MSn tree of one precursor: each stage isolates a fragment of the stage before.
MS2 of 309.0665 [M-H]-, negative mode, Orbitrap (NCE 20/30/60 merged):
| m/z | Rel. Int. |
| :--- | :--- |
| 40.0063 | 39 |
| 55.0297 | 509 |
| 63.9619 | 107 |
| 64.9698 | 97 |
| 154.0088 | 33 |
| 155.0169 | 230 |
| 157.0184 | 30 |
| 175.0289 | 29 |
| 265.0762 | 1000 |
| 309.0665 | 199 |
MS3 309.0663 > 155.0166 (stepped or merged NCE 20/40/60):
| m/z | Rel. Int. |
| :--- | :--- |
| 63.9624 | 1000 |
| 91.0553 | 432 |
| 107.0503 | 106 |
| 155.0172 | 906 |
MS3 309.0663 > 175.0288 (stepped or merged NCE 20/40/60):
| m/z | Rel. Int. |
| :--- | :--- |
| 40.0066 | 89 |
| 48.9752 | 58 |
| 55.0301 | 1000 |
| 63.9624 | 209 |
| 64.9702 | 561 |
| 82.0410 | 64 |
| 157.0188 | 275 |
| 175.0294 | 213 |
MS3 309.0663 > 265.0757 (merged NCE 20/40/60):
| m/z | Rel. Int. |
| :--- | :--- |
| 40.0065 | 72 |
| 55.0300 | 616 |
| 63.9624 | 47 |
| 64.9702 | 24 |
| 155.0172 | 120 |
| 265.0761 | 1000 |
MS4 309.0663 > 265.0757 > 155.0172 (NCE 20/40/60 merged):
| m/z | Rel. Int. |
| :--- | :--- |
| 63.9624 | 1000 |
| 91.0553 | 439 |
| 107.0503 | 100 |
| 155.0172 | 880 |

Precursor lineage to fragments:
C12H13N4O4S- -(C5H6N4O2)-> C7H7O2S-
C12H13N4O4S- -(C8H6O2)-> C4H7N4O2S-
C12H13N4O4S- -(CO2)-> C11H13N4O2S- -(C4H6N4)-> C7H7O2S-
{"formula": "C12H14N4O4S", "smiles": "c1(S(=O)(=O)NCc2nncn2C)ccc(C(=O)O)c(C)c1"}
